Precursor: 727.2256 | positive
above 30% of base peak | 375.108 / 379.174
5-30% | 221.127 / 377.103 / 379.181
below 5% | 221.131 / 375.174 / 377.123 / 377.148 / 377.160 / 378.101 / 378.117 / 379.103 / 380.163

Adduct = [2M+Na]+
Neutral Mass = 352.1190
Formula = C17H21ClN2O4
Fragments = 221.127 C10H18N2NaO2+
Smiles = O=C(c1c(O)cccc1Cl)N1CCCC(C(=O)N2CCOCC2)C1
Name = 3-chloro-2-[3-(morpholine-4-carbonyl)piperidine-1-carbonyl]phenol
Instrument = Bruker timsTOF Pro 2
Collision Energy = 40 eV
Ccs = 253.9
